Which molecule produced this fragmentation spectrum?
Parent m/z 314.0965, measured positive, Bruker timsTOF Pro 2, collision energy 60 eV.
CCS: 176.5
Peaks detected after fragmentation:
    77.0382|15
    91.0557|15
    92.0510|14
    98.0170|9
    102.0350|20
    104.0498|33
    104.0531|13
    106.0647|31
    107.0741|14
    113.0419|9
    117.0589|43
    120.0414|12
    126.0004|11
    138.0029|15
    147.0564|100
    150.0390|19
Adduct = [M+H]+
Formula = C16H15N3O2S
Smiles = CC(C)c1csc2nc(-c3cccc(C(N)=O)c3)[nH]c(=O)c12
